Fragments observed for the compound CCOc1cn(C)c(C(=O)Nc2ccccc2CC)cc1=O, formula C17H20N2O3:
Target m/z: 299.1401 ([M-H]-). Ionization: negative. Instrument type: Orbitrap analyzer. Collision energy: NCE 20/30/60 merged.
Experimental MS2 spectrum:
Strong [>30%]: [299.140; 152.072]
Medium [5-30%]: [124.040; 123.033; 122.025; 109.017; 106.030; 96.045; 94.030]
Weak [<5%]: [270.102; 81.022; 78.035]
